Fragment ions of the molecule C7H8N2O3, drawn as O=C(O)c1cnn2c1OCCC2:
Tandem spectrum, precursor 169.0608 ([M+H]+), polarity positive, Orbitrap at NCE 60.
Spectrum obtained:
- Major (over 30%): 42.0337	43.0177	43.0290	68.0128	69.0445	70.0285	97.0394	111.0187	129.0293
- Moderate (5 to 30%): 41.0385	42.0099	55.0289	68.9968	69.0206	87.0313	93.9919	100.9992	123.0188
